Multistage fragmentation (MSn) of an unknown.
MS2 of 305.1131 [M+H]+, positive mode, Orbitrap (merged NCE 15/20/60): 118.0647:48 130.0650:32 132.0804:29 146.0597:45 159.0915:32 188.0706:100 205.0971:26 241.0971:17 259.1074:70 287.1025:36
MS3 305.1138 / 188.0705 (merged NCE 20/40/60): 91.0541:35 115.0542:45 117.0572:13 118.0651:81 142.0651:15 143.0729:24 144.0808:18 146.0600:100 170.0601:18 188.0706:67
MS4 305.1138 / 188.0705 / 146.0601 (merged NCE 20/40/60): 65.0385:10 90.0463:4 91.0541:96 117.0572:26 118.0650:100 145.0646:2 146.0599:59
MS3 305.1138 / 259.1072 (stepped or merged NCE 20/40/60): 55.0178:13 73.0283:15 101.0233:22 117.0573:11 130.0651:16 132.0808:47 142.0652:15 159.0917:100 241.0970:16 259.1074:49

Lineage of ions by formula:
C15H17N2O5+, minus C4H7NO3 gives C11H10NO2+, minus C2H2O gives C9H8NO+
C15H17N2O5+, minus CH2O2 gives C14H15N2O3+
Proposed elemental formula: C15H16N2O5. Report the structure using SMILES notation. O=C(O)CCC(=O)NC(Cc1c[nH]c2ccccc12)C(=O)O. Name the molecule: N-(3-carboxypropanoyl)tryptophan.
